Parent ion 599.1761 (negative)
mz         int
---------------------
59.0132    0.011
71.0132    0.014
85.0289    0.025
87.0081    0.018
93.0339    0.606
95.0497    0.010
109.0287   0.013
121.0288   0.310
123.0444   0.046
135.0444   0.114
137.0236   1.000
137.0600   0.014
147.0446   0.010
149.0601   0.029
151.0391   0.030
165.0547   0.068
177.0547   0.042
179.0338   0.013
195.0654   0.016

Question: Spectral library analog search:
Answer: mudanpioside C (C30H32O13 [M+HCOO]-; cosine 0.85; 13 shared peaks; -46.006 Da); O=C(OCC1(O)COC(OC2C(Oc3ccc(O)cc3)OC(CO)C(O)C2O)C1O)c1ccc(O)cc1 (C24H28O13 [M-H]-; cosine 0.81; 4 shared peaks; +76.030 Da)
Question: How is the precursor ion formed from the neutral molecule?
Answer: [M-H]-
Question: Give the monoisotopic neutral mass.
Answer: 600.1843
Question: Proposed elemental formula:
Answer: C30H32O13
Question: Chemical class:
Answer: Prenol lipids
Question: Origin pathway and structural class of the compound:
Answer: Terpenoids; Monoterpenoids
Question: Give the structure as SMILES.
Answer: c1cc(O)ccc1C(=O)OCC12C3OC4(O)CC(C)(O3)C1(OC1OC(COC(=O)c3ccccc3)C(O)C(O)C1O)CC42
Question: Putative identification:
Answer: Benzoyloxypaeoniflorin
Question: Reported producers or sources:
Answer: Paeonia suffruticosa, Paeonia delavayi
Question: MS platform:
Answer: Orbitrap ID-X
Question: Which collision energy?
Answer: NCE 60%
